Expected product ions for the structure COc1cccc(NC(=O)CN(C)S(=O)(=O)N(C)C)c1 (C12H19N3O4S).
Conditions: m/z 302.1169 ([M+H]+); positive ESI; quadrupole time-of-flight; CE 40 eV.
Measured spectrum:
above 30% of base peak: 168.0117 / 150.0552 [C8H8NO2+] / 136.0759 [C8H10NO+] / 122.0601 [C7H8NO+] / 108.0117 [C2H6NO2S+] / 107.0494 [C7H7O+] / 95.0490 [C6H7O+] / 77.0389 [C6H5+] | 5-30%: 186.0225 / 162.0551 [C9H8NO2+] / 107.0369 [C6H5NO+] / 92.0255
